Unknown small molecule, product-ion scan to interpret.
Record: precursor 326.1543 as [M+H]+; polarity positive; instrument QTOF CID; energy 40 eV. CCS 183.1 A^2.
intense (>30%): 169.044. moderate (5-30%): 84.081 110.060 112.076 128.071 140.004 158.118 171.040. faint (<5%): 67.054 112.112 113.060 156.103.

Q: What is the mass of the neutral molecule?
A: 325.1460
Q: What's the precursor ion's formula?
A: C15H24N3O3S+
Q: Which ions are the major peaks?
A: 169.044 C7H9N2OS+, 158.118 C8H16NO2+, 128.071 C6H10NO2+, 112.076 C6H10NO+, 84.081 C5H10N+
Q: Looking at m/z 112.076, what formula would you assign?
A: C6H10NO+
Q: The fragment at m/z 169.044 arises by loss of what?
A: C8H15NO2
Q: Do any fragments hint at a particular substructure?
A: 84.081 = tetrahydropyridinium (piperidine type)
Q: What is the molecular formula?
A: C15H23N3O3S
Q: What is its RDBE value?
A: 6
Q: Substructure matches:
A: ester; urea; piperidine; thiazole
Q: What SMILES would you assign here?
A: CCCc1csc(NC(=O)N2CCC(C(=O)OCC)CC2)n1
Q: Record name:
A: ethyl 1-[(4-propyl-1,3-thiazol-2-yl)carbamoyl]piperidine-4-carboxylate
